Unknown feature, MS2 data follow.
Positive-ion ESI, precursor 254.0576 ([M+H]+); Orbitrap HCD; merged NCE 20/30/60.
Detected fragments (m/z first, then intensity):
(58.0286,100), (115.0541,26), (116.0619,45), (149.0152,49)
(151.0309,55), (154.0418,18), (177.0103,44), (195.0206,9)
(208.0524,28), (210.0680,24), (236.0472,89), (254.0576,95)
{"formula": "C12H12ClNO3", "groups": "carboxylic acid, lactam, benzene ring, aryl chloride", "smiles": "CN1C(=O)CC(C(=O)O)C1c1cccc(Cl)c1"}
